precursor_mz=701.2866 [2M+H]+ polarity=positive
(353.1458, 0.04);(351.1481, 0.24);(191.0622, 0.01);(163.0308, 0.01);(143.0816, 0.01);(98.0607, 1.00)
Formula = C18H23ClN2O3
Precursor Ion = C36H47Cl2N4O6+
Fragments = 98.0607 C5H8NO+
Groups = amide, lactam, benzene ring, aryl chloride
Smiles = CN1C(=O)CCC1C(=O)NCC1(c2cccc(Cl)c2)CCOCC1
Instrument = Bruker timsTOF Pro 2
Collision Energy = 60 eV
Ccs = 265.0
